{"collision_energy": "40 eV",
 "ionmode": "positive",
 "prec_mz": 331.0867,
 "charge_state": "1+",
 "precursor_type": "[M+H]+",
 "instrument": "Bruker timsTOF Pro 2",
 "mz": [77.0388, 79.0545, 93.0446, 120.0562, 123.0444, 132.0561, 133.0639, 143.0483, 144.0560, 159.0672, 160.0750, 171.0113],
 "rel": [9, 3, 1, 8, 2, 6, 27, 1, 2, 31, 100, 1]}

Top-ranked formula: C15H14N4O3S. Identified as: 2-methoxy-N-[2-(1H-pyrazol-1-yl)pyridin-3-yl]benzene-1-sulfonamide. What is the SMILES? COc1ccccc1S(=O)(=O)Nc1cccnc1-n1cccn1.
